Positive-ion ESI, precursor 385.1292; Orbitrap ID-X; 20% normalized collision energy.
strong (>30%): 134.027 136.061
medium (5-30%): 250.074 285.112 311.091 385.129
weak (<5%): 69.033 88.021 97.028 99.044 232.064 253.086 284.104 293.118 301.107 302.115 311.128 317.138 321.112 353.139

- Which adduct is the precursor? [M+H]+
- Which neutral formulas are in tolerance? C14H20N6O5S (+0.9 ppm), C19H25FO3S2 (-2.6 ppm), C13H21F5O7 (+3.1 ppm), C15H22F2O9 (-3.3 ppm); 68 CHNOPSFCl formulas within 5 ppm
- Predicted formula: C14H20N6O5S
- Characteristic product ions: 136.061 = protonated adenine
- Chemotaxonomic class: 5-deoxy-5-thionucleosides
- Which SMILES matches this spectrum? O1C(CSCCC(N)C(=O)O)C(O)C(O)C1n1cnc2c(N)ncnc21
- Putative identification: S-adenosylhomocysteine
- Occurrence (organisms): Homo sapiens, Arabidopsis thaliana
